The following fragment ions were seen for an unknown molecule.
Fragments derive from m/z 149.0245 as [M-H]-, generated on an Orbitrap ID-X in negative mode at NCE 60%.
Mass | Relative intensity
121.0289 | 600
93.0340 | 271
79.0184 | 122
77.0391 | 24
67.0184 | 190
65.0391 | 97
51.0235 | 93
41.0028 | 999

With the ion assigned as [M-H]-, the free molecule has mass 149.0245 + 1.0073 = 150.0318.
Within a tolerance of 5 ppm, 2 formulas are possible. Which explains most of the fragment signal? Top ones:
C8H6O3 +0.5 ppm, 100%
C6H8F2S +2.0 ppm, 9%
Checked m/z 41.0028 again - fits C2HO- under C8H6O3, nothing fits under C6H8F2S.
The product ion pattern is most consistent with C8H6O3 (mass error +0.5 ppm, RDBE 6).
Breaking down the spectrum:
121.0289 C7H5O2-, loss of carbon monoxide (CO)
93.0340 C6H5O-, loss of C2O2
79.0184 C5H3O-, loss of C3H2O2
65.0391 C5H5-, loss of C3O3
41.0028 C2HO-, loss of C6H4O2
Explained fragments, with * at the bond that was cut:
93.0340 *c1ccc(O)cc1*
Chemical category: Benzofurans
The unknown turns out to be 6-hydroxybenzofuran-3(2H)-one; its formula is C8H6O3 and its SMILES is O=C1COc2cc(O)ccc21.
